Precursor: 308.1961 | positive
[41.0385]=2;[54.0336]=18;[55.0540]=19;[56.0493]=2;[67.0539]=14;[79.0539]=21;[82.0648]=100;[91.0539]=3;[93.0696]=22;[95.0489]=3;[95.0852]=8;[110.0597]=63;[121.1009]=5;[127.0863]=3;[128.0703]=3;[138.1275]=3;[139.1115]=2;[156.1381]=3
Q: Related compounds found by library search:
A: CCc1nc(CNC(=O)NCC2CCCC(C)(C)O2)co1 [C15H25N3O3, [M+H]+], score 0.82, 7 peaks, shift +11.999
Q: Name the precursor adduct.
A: [M+H]+
Q: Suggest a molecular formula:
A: C16H25N3O3
Q: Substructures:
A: urea
Q: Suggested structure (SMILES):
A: CCc1nc(CNC(=O)NC2CCOC23CCCCC3)co1
Q: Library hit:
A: 3-[(2-ethyl-1,3-oxazol-4-yl)methyl]-1-{1-oxaspiro[4.5]decan-4-yl}urea
Q: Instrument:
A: Orbitrap ID-X
Q: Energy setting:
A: NCE 60
